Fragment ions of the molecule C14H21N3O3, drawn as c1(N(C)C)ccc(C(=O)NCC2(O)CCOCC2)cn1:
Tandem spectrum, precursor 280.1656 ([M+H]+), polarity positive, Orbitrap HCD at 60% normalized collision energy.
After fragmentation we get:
149.0708 999 C8H9N2O+
122.0836 260 C7H10N2+
121.0759 173 C7H9N2+
135.0551 172 C7H7N2O+
94.0649 169 C6H8N+
232.1445 146 C13H18N3O+
151.0864 122 C8H11N2O+
123.0915 85 C7H11N2+
